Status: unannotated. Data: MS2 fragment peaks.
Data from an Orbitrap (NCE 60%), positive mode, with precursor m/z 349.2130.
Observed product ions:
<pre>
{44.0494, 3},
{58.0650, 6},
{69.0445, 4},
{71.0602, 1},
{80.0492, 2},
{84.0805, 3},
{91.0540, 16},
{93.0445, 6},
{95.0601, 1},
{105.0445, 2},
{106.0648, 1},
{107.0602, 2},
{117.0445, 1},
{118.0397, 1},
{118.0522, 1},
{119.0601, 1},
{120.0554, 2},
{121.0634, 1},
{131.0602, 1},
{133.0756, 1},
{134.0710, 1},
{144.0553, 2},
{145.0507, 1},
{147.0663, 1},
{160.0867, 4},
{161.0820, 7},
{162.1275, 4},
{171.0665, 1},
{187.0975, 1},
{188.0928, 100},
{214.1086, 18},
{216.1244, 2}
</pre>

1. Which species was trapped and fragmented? [M+H]+
2. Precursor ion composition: C20H25N6+
3. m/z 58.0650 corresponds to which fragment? C3H8N+
4. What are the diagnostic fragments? 91.0540 = benzyl/tropylium
5. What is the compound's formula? C20H24N6
6. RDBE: 12
7. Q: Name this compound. 4-[4-(3-phenylpropyl)piperazin-1-yl]-6-(1H-pyrazol-1-yl)pyrimidine
8. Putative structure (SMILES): c1ccc(CCCN2CCN(c3cc(-n4cccn4)ncn3)CC2)cc1
